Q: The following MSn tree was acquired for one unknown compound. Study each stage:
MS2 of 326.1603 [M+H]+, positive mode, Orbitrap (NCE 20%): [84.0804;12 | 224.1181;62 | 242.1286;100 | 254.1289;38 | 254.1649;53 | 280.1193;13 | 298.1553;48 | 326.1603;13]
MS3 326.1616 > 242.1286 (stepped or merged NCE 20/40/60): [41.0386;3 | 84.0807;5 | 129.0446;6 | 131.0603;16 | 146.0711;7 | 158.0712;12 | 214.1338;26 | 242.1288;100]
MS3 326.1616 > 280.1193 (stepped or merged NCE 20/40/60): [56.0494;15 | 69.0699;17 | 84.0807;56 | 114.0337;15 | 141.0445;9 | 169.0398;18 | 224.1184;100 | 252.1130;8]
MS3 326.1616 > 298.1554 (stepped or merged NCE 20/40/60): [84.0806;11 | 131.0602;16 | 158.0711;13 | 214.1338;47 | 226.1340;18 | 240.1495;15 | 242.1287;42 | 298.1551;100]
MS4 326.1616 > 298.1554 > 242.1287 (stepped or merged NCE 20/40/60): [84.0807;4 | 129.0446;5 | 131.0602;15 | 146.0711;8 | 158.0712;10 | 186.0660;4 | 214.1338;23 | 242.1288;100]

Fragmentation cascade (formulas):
C17H20N5O2+ -(C2H6O)-> C15H14N5O+
C17H20N5O2+ -(N2)-> C17H20N3O2+
{"formula": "C17H19N5O2", "smiles": "CCOC(=O)c1nnn2c1nc(N1CCCCC1)c1ccccc12"}
